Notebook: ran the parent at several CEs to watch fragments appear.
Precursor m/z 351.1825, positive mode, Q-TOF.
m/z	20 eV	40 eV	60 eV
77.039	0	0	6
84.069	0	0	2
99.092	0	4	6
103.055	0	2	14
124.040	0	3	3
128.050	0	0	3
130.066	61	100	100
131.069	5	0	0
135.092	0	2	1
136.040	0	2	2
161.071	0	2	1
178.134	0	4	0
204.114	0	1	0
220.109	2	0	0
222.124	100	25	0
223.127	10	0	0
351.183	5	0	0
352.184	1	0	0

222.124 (C11H16N3O2+) dominates at low energy and 130.066 (C9H8N+) at high energy.
1. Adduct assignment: [M+H]+
2. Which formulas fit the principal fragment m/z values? 222.124 C11H16N3O2+; 130.066 C9H8N+
3. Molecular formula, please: C20H22N4O2
4. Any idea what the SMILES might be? c1ccnc(CN2CCN(Cc3cc4ccccc4[nH]3)CC2)c1C(=O)O
